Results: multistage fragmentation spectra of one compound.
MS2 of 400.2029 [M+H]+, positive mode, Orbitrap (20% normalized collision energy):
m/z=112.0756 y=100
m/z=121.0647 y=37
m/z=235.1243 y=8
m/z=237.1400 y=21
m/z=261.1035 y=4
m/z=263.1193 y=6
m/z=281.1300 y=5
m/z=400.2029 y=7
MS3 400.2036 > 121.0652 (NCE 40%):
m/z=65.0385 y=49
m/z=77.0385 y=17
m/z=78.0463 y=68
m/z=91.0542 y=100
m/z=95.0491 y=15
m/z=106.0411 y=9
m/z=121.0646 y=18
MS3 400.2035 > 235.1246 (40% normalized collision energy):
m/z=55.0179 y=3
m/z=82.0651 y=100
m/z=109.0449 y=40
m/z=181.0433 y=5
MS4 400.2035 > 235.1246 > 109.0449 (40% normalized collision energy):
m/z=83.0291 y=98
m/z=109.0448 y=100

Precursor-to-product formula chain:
C22H27FN3O3+ -(C14H18FN3O2)-> C8H9O+
C22H27FN3O3+ -(C9H11NO2)-> C13H16FN2O+ -(C6H10N2O)-> C7H6F+
1. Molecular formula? C22H26FN3O3
2. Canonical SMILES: COc1cccc(CNC(=O)N2CCC(C(=O)NCc3ccc(F)cc3)CC2)c1
